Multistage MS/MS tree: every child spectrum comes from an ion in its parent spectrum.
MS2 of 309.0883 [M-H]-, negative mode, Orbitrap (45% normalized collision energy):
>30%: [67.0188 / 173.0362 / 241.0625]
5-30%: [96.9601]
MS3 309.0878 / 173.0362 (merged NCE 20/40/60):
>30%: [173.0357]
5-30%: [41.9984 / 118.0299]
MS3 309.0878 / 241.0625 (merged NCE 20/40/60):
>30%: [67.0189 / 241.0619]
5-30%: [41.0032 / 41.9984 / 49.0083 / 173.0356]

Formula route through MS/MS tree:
C17H13N2O4-, minus C8H8O2 gives C9H5N2O2-
C17H13N2O4-, minus C4H4O gives C13H9N2O3-
Formula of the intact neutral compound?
C17H14N2O4
Structure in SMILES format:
c1(C(=O)Nc2cc(NC(=O)c3ccco3)ccc2C)ccco1
